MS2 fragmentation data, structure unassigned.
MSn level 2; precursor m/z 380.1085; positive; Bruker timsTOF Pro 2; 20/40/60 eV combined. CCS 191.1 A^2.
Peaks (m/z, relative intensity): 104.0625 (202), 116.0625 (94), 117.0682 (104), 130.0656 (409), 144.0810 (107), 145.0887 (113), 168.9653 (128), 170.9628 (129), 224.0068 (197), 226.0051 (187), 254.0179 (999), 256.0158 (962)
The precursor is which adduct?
[M+H]+
Determine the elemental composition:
C16H22BrN5O
Which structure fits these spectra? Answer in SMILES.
CCCCn1nnnc1CN1CCOC(c2ccc(Br)cc2)C1
Putative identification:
2-(4-bromophenyl)-4-[(1-butyl-1H-1,2,3,4-tetrazol-5-yl)methyl]morpholine
